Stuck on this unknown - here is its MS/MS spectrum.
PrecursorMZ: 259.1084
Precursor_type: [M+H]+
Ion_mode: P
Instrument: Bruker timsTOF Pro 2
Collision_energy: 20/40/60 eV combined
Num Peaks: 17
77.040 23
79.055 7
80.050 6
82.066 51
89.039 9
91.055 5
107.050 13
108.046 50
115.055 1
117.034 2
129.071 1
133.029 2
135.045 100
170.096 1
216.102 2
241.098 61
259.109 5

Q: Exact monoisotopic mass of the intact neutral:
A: 258.1004
Q: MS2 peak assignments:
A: 241.098 C14H13N2O2+, 135.045 C8H7O2+, 108.046 C6H6NO+, 107.050 C7H7O+, 89.039 C7H5+, 82.066 C5H8N+, 79.055 C6H7+, 77.040 C6H5+
Q: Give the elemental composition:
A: C14H14N2O3
Q: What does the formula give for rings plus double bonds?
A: 9
Q: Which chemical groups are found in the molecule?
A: carboxylic acid, amide, benzene ring
Q: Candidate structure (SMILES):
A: c1(CNC(=O)c2cccn2C)cccc(C(=O)O)c1
